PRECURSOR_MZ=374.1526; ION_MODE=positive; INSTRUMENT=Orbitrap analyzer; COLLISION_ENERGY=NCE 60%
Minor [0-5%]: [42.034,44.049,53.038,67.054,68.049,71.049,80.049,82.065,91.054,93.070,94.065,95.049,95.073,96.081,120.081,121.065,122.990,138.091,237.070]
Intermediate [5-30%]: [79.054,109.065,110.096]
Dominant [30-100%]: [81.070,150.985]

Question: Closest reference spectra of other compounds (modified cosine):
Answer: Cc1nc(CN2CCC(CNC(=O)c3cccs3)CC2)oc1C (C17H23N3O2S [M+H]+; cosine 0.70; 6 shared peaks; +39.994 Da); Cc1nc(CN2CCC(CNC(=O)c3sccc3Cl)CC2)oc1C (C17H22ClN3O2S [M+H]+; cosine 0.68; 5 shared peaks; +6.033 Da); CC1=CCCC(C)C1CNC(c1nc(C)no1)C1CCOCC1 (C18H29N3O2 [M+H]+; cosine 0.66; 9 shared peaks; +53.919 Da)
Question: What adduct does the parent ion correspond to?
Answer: [M+H]+
Question: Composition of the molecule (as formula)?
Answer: C19H23N3O3S
Question: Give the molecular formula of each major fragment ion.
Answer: 150.985 C7H3O2S+, 110.096 C7H12N+, 109.065 C7H9O+, 81.070 C6H9+, 79.054 C6H7+
Question: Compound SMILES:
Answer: O=C(c1cc2occc2s1)N1CCN(C(=O)C2CC23CCNCC3)CC1
